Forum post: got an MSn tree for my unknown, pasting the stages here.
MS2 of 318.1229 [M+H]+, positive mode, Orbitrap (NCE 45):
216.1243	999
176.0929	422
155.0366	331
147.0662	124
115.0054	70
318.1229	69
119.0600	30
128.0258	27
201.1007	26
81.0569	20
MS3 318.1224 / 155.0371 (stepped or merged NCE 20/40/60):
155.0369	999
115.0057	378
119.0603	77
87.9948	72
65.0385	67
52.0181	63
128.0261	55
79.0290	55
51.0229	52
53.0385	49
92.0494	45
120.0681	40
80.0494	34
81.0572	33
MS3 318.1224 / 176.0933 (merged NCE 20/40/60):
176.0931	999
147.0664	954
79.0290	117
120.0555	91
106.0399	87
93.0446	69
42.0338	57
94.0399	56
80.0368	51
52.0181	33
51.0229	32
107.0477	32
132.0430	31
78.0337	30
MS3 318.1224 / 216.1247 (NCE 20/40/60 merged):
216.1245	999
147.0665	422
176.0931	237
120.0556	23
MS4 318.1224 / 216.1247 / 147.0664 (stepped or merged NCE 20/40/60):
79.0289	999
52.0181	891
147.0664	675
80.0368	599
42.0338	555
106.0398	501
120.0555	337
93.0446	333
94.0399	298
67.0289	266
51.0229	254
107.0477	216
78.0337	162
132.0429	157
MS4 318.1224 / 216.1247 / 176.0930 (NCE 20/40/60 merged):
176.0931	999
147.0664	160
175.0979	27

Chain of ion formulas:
C14H17ClN7+, minus C7H9N5 gives C7H8ClN2+
C14H17ClN7+, minus C6H7ClN2 gives C8H10N5+
C14H17ClN7+, minus C3H3ClN2 gives C11H14N5+, minus C4H7N gives C7H7N4+
C14H17ClN7+, minus C3H3ClN2 gives C11H14N5+, minus C3H4 gives C8H10N5+
1. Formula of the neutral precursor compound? C14H16ClN7
2. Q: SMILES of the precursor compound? Cc1nc(N2CC(Cn3cc(Cl)cn3)C2)c2cnn(C)c2n1
